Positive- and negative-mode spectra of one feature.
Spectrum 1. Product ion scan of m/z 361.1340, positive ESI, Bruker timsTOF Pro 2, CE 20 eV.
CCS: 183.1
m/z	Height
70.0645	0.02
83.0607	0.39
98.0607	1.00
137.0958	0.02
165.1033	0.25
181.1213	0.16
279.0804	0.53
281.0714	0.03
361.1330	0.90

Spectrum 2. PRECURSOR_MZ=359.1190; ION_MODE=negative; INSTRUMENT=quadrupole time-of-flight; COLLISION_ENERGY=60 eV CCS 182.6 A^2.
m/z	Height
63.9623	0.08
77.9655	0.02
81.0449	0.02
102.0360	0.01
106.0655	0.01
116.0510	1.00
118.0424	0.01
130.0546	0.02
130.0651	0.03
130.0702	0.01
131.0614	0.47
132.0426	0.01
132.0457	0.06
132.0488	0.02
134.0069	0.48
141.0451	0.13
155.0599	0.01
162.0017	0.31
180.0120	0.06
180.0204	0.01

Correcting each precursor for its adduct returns 360.1267 from 361.1340 as [M+H]+; 360.1263 from 359.1190 as [M-H]-.
{"formula": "C17H20N4O3S", "fragments": "from the [M+H]+ precursor, 279.0804 C13H15N2O3S+; 165.1033 C9H13N2O+; 98.0607 C5H8NO+; 83.0607 C4H7N2+", "smiles": "Cc1ccc(C#N)cc1S(=O)(=O)NC1CCCOC1c1cnn(C)c1"}
